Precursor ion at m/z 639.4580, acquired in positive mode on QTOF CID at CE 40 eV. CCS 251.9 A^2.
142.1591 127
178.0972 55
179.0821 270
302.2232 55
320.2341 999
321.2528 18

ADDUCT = [2M+H]+
FORMULA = C18H29N3O2
SMILES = Cc1nc(C)c(CCC(=O)NCC2CCCCCCC2)c(=O)[nH]1
